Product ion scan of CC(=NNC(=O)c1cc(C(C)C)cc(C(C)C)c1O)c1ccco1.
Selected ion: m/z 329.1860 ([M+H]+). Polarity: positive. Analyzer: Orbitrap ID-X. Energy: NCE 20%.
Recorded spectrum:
m/z 108.0442: 14 [C6H6NO+]
m/z 121.0646: 4
m/z 125.0707: 54 [C6H9N2O+]
m/z 151.0500: 25 [C7H7N2O2+]
m/z 205.1223: 30 [C13H17O2+]
m/z 329.1859: 100 [C19H25N2O3+]
